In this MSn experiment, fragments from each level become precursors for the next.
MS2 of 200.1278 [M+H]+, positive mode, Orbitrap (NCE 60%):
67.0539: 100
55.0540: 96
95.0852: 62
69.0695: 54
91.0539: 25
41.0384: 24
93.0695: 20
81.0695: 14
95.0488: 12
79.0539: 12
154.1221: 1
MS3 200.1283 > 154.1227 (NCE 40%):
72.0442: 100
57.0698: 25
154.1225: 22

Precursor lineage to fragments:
C10H18NO3+ -(CH2O2)-> C9H16NO+
Best-fit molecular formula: C10H17NO3
Annotated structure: CC(C)CC1CC(C(=O)O)CC(=O)N1
